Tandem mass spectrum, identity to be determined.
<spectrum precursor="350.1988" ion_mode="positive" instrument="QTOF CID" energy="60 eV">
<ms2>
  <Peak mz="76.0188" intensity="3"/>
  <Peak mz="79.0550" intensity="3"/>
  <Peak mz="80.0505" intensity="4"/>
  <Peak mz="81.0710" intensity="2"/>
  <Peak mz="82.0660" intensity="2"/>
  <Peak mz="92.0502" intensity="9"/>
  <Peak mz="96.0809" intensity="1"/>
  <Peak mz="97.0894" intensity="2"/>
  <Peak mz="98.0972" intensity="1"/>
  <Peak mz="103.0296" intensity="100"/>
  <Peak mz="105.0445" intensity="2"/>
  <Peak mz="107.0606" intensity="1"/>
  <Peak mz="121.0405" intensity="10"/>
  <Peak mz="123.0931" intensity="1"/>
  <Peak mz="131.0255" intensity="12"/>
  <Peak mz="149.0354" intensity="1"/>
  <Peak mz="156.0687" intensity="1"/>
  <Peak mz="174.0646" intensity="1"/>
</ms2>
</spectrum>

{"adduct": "[M+H]+", "neutral_mass": "349.1903", "precursor_ion": "C20H24N5O+", "fragments": "131.0255 C7H3N2O+, 121.0405 C6H5N2O+, 103.0296 C6H3N2+, 92.0502 C6H6N+, 80.0505 C5H6N+", "formula": "C20H23N5O", "rdbe": "12", "groups": "amide, tertiary amine, nitrile, pyridine", "smiles": "CN(Cc1ccccn1)C1CCCN(C(=O)c2ccc(C#N)cn2)CC1", "name": "6-(4-{methyl[(pyridin-2-yl)methyl]amino}azepane-1-carbonyl)pyridine-3-carbonitrile"}
